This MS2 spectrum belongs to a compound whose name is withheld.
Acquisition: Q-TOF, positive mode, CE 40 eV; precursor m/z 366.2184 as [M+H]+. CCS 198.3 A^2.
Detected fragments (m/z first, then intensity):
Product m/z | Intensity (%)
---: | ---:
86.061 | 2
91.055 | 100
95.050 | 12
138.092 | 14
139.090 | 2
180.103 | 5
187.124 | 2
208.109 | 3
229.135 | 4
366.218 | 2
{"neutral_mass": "365.2103", "precursor_ion": "C22H28N3O2+", "fragments": "229.135 C14H17N2O+, 180.103 C10H14NO2+, 138.092 C8H12NO+, 95.050 C6H7O+, 91.055 C7H7+", "diagnostic_ions": "91.055 = benzyl/tropylium", "formula": "C22H27N3O2", "rdbe": "11", "groups": "amide; benzene ring; morpholine; pyrazole; alkyne", "smiles": "Cc1nn(Cc2ccccc2)c(C)c1C1COCCN1C(=O)C#CC(C)C", "name": "1-[3-(1-benzyl-3,5-dimethyl-1H-pyrazol-4-yl)morpholin-4-yl]-4-methylpent-2-yn-1-one"}
